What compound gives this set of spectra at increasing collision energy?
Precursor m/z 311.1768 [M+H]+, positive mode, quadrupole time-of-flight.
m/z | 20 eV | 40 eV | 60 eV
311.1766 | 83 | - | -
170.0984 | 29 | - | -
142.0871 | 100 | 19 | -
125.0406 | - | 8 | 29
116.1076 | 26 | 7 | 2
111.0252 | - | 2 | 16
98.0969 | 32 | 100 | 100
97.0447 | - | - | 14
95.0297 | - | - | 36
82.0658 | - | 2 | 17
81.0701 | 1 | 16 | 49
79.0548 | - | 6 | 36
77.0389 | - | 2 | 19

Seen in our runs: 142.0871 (C7H12NO2+) tops the low-energy scan, 98.0969 (C6H12N+) tops the high-energy scan.
FRAGMENTS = 170.0984 C9H13FNO+, 142.0871 C7H12NO2+, 125.0406 C7H6FO+, 116.1076 C6H14NO+, 111.0252 C6H4FO+, 98.0969 C6H12N+, 97.0447 C6H6F+, 95.0297 C6H4F+
FORMULA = C16H23FN2O3
SMILES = CC1CCN(C(=O)NC(C)COc2ccc(F)cc2)CC1O
